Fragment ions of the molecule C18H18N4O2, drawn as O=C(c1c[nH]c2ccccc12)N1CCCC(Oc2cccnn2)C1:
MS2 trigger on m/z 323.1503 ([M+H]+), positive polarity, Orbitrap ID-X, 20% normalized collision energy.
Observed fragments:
m/z (Th): 84.0803,144.0440,227.1178
rel_int: 100,10,36
